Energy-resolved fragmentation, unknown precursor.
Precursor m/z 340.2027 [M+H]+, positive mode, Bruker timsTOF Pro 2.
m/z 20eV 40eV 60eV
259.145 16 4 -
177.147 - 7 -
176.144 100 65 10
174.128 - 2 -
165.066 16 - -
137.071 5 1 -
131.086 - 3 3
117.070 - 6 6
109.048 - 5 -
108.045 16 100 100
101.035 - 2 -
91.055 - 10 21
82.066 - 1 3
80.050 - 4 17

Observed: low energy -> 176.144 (C12H18N+) base peak; high energy -> 108.045 (C6H6NO+) base peak.
{"fragments": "259.145 C15H19N2O2+; 176.144 C12H18N+; 165.066 C8H9N2O2+; 108.045 C6H6NO+; 91.055 C7H7+; 80.050 C5H6N+", "formula": "C20H25N3O2", "smiles": "Cn1cccc1C(=O)NCC(=O)N1CCC(Cc2ccccc2)CC1"}
